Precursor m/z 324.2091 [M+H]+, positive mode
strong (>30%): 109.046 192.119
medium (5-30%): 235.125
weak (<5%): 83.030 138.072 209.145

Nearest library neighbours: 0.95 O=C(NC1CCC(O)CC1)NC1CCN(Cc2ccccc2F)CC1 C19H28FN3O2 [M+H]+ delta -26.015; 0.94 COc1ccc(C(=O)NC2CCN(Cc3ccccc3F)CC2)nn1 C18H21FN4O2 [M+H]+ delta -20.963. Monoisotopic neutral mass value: 323.2009. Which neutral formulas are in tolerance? C17H26FN3O2 (+2.8 ppm), C14H30FN3O2S (-7.6 ppm), C22H26FN (-9.6 ppm), C16H34ClNOS (-9.7 ppm); 17 CHNOPSFCl formulas within 10 ppm. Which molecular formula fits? C17H26FN3O2. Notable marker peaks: 109.046 = fluorobenzyl. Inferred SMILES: C1CC(NC(=O)NC(CC)CO)CCN1Cc1ccccc1F. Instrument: Bruker timsTOF Pro 2. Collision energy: 40 eV. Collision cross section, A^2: 177.5.
